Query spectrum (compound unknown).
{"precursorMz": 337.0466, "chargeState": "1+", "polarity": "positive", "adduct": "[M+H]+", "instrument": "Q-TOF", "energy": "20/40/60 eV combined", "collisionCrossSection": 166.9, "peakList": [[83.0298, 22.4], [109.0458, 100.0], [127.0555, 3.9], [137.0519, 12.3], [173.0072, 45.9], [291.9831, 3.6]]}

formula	C12H11F3N2O4S
smiles	Fc1ccc(S(=O)(=O)Nc2c(OC(F)F)noc2C)cc1C
